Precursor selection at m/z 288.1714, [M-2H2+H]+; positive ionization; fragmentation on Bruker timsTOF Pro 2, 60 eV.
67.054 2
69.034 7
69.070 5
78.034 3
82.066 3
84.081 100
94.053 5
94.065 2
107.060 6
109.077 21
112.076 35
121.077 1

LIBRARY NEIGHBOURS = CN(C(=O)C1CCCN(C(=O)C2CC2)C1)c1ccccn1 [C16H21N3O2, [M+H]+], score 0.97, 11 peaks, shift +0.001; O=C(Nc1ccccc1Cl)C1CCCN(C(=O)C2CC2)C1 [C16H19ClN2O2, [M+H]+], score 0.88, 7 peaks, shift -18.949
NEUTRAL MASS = 291.1947
CANDIDATE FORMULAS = C16H25N3O2 (+2.6 ppm), C15H30ClNO2 (-3.7 ppm), C11H26ClN7 (+5.5 ppm); 9 CHNOPSFCl formulas within 10 ppm
FORMULA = C16H25N3O2
FRAGMENTS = 112.076 C6H10NO+; 109.077 C6H9N2+; 107.060 C6H7N2+; 94.053 C5H6N2+; 84.081 C5H10N+; 82.066 C5H8N+; 69.070 C5H9+; 69.034 C4H5O+
SMILES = C1(C(NC(=O)c2ccn(C(C)C)n2)C(CO)C2CC2)CC1
